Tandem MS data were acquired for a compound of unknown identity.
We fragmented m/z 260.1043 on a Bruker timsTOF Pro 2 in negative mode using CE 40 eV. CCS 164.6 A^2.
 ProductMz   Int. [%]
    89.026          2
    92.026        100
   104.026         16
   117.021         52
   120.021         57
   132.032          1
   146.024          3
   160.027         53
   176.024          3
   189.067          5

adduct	[M-H]-
neutral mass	261.1113
fragments	146.024 C8H4NO2-; 120.021 C5H2N3O-; 117.021 C7H3NO-; 104.026 C5H2N3-; 92.026 C4H2N3-
formula	C13H15N3O3
smiles	CCOc1ccc(C(=O)Nc2nonc2CC)cc1
name	4-ethoxy-N-(4-ethyl-1,2,5-oxadiazol-3-yl)benzamide
